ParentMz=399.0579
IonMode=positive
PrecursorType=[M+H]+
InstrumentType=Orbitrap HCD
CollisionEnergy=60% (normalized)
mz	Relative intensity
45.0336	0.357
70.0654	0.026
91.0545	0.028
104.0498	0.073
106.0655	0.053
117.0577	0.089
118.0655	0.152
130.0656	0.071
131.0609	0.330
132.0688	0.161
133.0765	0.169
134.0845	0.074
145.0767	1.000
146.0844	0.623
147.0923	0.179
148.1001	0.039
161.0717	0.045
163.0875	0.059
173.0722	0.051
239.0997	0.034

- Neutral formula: C17H16ClFN2O4S
- Precursor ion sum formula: C17H17ClFN2O4S+
- Deduced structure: COCC(=O)N1CCc2c(NS(=O)(=O)c3cc(F)ccc3Cl)cccc21
